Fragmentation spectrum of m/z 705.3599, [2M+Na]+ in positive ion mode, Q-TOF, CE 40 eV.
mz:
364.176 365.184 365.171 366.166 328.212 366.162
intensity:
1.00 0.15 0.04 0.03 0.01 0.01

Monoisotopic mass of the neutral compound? 341.1852. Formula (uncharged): C18H23N5O2. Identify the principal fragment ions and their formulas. 364.176 C18H23N5NaO2+.
